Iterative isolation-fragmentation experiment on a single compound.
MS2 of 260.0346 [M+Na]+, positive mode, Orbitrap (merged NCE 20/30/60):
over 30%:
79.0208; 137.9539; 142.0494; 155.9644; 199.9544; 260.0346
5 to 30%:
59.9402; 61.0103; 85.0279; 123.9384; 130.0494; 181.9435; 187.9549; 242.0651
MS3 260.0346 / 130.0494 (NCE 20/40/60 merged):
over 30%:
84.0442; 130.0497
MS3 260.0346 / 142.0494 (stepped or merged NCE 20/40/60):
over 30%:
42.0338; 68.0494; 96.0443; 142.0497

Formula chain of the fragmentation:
C11H11NNaO3S+, minus C6H3NaS gives C5H8NO3+
What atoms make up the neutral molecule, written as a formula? C11H11NO3S
Predicted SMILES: O=C(O)CCN1C(=O)CSc2ccccc21
